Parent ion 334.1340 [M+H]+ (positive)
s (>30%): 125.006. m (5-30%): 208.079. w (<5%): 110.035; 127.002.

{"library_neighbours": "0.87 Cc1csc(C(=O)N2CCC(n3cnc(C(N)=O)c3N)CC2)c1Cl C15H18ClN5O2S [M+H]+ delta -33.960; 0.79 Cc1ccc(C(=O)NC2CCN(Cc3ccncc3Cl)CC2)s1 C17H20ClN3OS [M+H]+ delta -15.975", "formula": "C15H19N5O2S", "precursor_ion": "C15H20N5O2S+", "fragments": "208.079 C11H14NOS+; 125.006 C6H5OS+", "smiles": "Cc1csc(C(=O)N2CCC(n3cnc(C(N)=O)c3N)CC2)c1", "instrument": "Bruker timsTOF Pro 2", "collision_energy": "40 eV", "ccs": "184.7"}
